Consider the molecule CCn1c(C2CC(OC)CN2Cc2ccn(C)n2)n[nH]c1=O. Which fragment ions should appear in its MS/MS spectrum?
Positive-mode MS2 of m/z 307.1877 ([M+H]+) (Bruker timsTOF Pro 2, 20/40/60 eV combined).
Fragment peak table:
194.1301	100
95.0612	76
307.1881	10
162.1038	5
